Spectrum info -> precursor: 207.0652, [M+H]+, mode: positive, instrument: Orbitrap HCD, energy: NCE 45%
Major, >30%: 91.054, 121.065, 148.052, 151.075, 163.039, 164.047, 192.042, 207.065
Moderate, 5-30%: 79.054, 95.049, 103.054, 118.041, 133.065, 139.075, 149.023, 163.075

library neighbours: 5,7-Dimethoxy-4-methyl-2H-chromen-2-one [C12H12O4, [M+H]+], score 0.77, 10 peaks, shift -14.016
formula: C11H10O4
fragments: 192.042 C10H8O4+; 164.047 C9H8O3+; 163.075 C10H11O2+; 163.039 C9H7O3+; 149.023 C8H5O3+; 148.052 C9H8O2+; 118.041 C8H6O+; 103.054 C8H7+
rdbe: 7
np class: Shikimates and Phenylpropanoids; Coumarins; Simple coumarins
smiles: COc1cc(OC)c2ccc(=O)oc2c1
name: citropten
reported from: Citrus medica, Toddalia asiatica and others
